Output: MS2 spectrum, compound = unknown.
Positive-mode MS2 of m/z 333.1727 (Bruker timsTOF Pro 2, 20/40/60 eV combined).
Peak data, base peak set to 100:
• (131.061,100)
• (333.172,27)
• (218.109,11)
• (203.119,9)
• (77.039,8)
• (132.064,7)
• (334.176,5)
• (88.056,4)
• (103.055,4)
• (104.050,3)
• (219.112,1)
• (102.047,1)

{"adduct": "[M+H]+", "precursor_ion": "C17H22FN4O2+", "diagnostic_ions": "77.039 = phenyl", "formula": "C17H21FN4O2", "rdbe": "9", "groups": "amide, tertiary amine, benzene ring, morpholine, pyrrolidine, pyrazole", "name": "6-{[(2S,4R)-4-fluoro-2-(morpholine-4-carbonyl)pyrrolidin-1-yl]methyl}-1H-indazole", "smiles": "O=C(C1CC(F)CN1Cc1ccc2cn[nH]c2c1)N1CCOCC1"}
